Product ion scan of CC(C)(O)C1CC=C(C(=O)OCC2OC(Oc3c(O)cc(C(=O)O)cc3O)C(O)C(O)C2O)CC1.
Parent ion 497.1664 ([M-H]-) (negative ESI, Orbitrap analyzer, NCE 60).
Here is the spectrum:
strong (>30%): 123.009 125.024 139.076 169.014
medium (5-30%): 59.014 71.014 107.014 124.016 141.019 151.004 168.006 183.102
